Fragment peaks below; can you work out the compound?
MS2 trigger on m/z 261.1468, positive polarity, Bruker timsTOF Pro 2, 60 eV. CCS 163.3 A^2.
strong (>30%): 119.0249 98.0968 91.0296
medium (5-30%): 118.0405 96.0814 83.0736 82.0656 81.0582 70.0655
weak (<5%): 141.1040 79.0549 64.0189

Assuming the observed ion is [M+H]+, M is 261.1468 - 1.0073 = 260.1395 Da.
Q: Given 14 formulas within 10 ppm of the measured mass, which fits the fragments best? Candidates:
C9H17FN6O2 -0.7 ppm, 76%
C10H21N4O2P -2.6 ppm, 76%
C12H16N6O +3.7 ppm, 100%
Top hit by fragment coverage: C12H16N6O [+3.7 ppm, RDBE 8]
Assigned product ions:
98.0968 C6H12N+, loss of C6H5N5O
96.0814 C6H10N+, loss of C6H7N5O
83.0736 C5H9N+, loss of C7H8N5O
82.0656 C5H8N+, loss of C7H9N5O
81.0582 C5H7N+, loss of C7H10N5O
70.0655 C4H8N+, loss of C8H9N5O
Explained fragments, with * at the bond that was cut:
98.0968 *C1CCN(C)CC1
96.0814 *C1CCN(C)CC1
83.0736 *C1CCN(*)CC1
82.0656 *C1CCN(*)CC1
The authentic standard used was N-(1-methylpiperidin-4-yl)-1H-[1,2,3]triazolo[4,5-b]pyridine-5-carboxamide, C12H16N6O, SMILES c1cc(C(=O)NC2CCN(C)CC2)nc2nn[nH]c12.
